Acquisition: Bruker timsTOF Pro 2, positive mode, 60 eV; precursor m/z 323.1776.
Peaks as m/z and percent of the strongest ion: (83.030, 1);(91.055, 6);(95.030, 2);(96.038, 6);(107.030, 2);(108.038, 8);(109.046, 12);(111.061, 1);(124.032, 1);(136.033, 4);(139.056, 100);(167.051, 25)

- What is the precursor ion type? [M+H]+
- What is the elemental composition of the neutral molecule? C17H23FN2O3
- Any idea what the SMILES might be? CCNC(=O)C1CCCN(Cc2ccc(C(=O)OC)cc2F)C1
